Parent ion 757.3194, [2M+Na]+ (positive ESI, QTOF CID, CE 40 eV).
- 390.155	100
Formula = C19H21N5O3
Groups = amide, benzene ring, morpholine, pyrazole
Smiles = C1CN(C(=O)c2cc(C(C)C)[nH]n2)C(c2noc(-c3ccccc3)n2)CO1
